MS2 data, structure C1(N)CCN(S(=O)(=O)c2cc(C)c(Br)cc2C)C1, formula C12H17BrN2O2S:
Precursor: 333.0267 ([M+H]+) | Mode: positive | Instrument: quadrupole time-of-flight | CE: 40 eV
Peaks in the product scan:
+ below 5%: 78.047 246.943. ++ 5-30%: 103.054 210.987. +++ above 30% of base peak: 104.063 182.981.
